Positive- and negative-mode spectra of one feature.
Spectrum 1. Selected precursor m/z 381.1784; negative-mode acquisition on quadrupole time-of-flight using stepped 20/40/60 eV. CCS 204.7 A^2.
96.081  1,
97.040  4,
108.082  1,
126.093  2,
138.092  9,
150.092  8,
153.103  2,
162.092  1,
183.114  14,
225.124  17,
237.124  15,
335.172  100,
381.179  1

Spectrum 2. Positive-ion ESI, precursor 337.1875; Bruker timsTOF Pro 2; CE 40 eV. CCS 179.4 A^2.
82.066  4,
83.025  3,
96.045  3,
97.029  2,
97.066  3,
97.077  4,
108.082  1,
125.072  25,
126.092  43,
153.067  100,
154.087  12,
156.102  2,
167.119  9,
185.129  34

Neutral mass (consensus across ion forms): 336.1802 from 381.1784 as [M+HCOO]-; 336.1802 from 337.1875 as [M+H]+
Formula	C16H24N4O4
Fragments	from the [M+HCOO]- precursor, 335.172 C16H23N4O4-, 237.124 C12H17N2O3-, 225.124 C11H17N2O3-, 183.114 C9H15N2O2-, 138.092 C8H12NO-
Smiles	N(C)C(=O)C12CCOCC1CN(C(=O)CCCc1nc(C)no1)C2
Name	(3aR,7aR)-N-methyl-2-[4-(3-methyl-1,2,4-oxadiazol-5-yl)butanoyl]-octahydropyrano[3,4-c]pyrrole-7a-carboxamide
